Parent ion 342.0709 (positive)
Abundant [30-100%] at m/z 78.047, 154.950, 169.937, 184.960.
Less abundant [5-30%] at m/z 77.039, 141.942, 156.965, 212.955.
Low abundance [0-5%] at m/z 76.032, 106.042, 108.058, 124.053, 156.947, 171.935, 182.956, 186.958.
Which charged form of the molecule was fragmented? [M+H]+
Exact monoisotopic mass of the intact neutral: 341.0627
Elemental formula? C15H20BrNO3
Does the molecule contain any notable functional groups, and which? amide; methoxy; benzene ring; aryl bromide
Translate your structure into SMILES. COc1ccc(Br)c(C(=O)NC2CC(OC(C)C)C2)c1
MS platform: Bruker timsTOF Pro 2
Energy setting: 60 eV
CCS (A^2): 169.6
